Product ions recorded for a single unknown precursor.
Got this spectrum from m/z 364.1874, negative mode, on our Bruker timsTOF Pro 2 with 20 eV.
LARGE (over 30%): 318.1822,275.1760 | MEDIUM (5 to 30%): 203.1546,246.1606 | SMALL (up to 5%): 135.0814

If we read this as [M+HCOO]-, the neutral should be 364.1874 - 44.9982 = 319.1892 Da.
Taking C17H25N3O3 from the 16 candidates at 10 ppm (-1.2 ppm error, RDBE 7).
What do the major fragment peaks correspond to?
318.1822 C17H24N3O3-, loss of formic acid from the adduct (CH2O2)
275.1760 C16H23N2O2-, loss of C2H3NO3
246.1606 C14H20N3O-, loss of C4H6O4
203.1546 C13H19N2-, loss of C5H7NO5
135.0814 C9H11O-, loss of C9H15N3O4
Parts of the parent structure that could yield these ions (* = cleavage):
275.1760 *N1CCC(NC(=O)C(C)Oc2cccc(C(C)C)c2)C1
135.0814 *Oc1cccc(C(C)C)c1
The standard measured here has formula C17H25N3O3 and structure CC(Oc1cccc(C(C)C)c1)C(=O)NC1CCN(C(N)=O)C1.
